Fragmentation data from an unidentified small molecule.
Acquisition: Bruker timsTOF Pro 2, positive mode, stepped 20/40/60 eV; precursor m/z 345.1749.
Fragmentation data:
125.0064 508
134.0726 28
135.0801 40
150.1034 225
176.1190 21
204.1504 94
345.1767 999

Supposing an [M+H]+ ion, M works out to 345.1749 - 1.0073 = 344.1676 Da.
Mass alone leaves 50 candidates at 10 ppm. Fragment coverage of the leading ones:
C18H24N4OS +1.6 ppm, 100%
C13H19F3N8 -2.5 ppm, 100%
C17H28O5S +5.5 ppm, 100%
C14H24N4O6 -5.7 ppm, 100%
Both C18H24N4OS and C13H19F3N8 annotate the same product ions, yet the formula is C18H24N4OS (+1.6 ppm, RDBE 9).
Fragment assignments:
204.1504 C12H18N3+, loss of C6H7NOS
150.1034 C8H12N3+, loss of C10H13NOS
125.0064 C6H5OS+, loss of C12H20N4
Structure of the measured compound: 5-methyl-N-{1-[6-(propan-2-yl)pyrimidin-4-yl]piperidin-4-yl}thiophene-2-carboxamide, C18H24N4OS, Cc1ccc(C(=O)NC2CCN(c3cc(C(C)C)ncn3)CC2)s1.
